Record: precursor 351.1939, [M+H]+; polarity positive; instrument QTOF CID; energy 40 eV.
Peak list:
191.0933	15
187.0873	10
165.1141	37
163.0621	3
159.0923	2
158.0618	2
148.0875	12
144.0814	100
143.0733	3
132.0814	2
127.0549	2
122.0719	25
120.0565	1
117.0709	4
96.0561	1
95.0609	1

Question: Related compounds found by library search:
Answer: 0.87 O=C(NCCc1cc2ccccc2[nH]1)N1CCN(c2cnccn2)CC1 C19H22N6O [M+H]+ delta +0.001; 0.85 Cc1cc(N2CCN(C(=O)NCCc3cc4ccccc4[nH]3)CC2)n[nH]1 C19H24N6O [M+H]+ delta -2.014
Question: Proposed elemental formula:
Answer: C19H22N6O
Question: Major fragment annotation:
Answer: 191.0933 C9H11N4O+, 187.0873 C11H11N2O+, 165.1141 C8H13N4+, 163.0621 C7H7N4O+, 148.0875 C8H10N3+, 144.0814 C10H10N+, 122.0719 C6H8N3+
Question: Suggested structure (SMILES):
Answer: C1CN(c2cccnn2)CCN1C(=O)NCCc1cc2ccccc2[nH]1
